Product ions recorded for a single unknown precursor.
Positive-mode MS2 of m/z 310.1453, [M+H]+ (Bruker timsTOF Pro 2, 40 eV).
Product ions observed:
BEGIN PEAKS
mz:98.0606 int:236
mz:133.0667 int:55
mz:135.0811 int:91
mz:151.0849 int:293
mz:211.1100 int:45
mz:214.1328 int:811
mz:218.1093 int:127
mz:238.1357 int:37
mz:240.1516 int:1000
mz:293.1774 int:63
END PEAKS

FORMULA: C16H20FNO4
SMILES: CCOC(=O)c1ccc(F)c(C)c1NC(=O)C1CCCCO1
